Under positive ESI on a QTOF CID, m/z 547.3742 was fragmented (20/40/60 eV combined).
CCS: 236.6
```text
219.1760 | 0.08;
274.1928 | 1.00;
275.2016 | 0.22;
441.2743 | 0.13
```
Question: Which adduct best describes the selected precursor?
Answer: [2M+H]+
Question: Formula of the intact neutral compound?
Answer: C16H23N3O
Question: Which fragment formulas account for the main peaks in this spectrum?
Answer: 274.1928 C16H24N3O+
Question: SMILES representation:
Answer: O=C(NC1CCC12CCCC2)C1CCn2ccnc2C1
